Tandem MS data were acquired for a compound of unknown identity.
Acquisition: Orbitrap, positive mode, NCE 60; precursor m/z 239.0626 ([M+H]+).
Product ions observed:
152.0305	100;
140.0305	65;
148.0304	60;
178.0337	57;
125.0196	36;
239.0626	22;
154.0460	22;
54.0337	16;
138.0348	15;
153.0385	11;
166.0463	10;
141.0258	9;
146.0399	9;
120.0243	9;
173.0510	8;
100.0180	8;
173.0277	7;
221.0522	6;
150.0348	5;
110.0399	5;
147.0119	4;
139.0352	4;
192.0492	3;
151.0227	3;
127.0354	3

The [M+H]+ assignment implies a neutral mass of 239.0626 - 1.0073 = 238.0553 Da.
Considering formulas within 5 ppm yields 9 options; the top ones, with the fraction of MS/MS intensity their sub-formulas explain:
C11H8F2N2O2 -0.3 ppm, 85%
C6H14N4O2S2 -2.1 ppm, 25%
C6H9ClF2N6 +3.3 ppm, 27%
C14H7FN2O +4.5 ppm, 29%
C14H10N2S -4.8 ppm, 18%
The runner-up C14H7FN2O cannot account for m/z 178.0337, which C11H8F2N2O2 explains as C9H4F2N2+.
Going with C11H8F2N2O2 here - most fragments fit it, -0.3 ppm off, RDBE 8.
The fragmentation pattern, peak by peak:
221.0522 C11H7F2N2O+, loss of water (H2O)
192.0492 C10H6F2N2+, loss of CH3O2
178.0337 C9H4F2N2+, loss of C2H5O2
173.0510 C10H6FN2+, loss of CH3FO2
Identified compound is 1-(2,6-difluorophenyl)-5-methyl-1H-pyrazole-3-carboxylic acid; C11H8F2N2O2; Cc1cc(C(=O)O)nn1-c1c(F)cccc1F
